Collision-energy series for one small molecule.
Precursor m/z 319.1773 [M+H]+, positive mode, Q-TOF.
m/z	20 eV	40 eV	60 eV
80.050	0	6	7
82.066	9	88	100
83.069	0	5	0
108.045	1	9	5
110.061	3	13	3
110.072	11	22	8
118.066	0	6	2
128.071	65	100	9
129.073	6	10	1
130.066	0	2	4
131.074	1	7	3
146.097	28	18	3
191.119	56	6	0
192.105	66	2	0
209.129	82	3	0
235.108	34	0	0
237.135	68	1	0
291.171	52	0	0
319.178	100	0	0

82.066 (C5H8N+) becomes the base peak at high energy, while 319.178 (C16H23N4O3+) holds that role at low energy.
Fragmentation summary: 237.135 C11H17N4O2+, 192.105 C11H14NO2+, 146.097 C10H12N+, 128.071 C6H10NO2+, 110.072 C5H8N3+, 110.061 C6H8NO+, 82.066 C5H8N+. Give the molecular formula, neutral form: C16H22N4O3. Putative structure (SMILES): O=C(CC1CC1)NC1CC(C(=O)O)CC1n1cc(C2CC2)nn1. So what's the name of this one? (3S,4R)-3-(4-cyclopropyl-1H-1,2,3-triazol-1-yl)-4-(2-cyclopropylacetamido)cyclopentane-1-carboxylic acid.
